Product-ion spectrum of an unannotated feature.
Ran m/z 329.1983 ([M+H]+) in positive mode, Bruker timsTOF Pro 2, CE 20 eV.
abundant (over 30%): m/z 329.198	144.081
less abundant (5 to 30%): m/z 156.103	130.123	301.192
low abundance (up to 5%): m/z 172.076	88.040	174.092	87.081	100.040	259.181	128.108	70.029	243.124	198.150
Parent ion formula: C18H25N4O2+. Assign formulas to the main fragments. 156.103 C8H14NO2+, 130.123 C7H16NO+, 88.040 C3H6NO2+. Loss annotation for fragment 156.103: C10H11N3. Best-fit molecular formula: C18H24N4O2. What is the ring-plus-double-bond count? 9. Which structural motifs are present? amide; benzene ring; morpholine. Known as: 2-(5-methyl-1-phenyl-1H-1,2,3-triazol-4-yl)-1-[2-(propan-2-yl)morpholin-4-yl]ethan-1-one. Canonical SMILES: Cc1c(CC(=O)N2CCOC(C(C)C)C2)nnn1-c1ccccc1.
